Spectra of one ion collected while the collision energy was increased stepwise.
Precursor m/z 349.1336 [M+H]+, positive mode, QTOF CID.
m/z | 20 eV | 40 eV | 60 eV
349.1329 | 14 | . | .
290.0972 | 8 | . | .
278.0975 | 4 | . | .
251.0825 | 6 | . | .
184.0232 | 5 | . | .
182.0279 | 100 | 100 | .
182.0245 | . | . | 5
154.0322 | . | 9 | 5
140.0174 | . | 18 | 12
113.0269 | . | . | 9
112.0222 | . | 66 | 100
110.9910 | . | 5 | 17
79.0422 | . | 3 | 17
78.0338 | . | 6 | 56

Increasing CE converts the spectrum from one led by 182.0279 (C8H8NO2S+) to one led by 112.0222 (C5H6NS+).
FORMULA	C16H20N4O3S
SMILES	CCc1nc(C2CCCN2C(=O)c2ccc(CNC(C)=O)s2)no1
